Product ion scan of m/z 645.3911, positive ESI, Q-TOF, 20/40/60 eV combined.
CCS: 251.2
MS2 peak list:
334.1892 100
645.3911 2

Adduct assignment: [2M+Na]+. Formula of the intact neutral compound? C19H25N3O. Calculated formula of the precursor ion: C38H50N6NaO2+. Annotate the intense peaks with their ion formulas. 334.1892 C19H25N3NaO+.
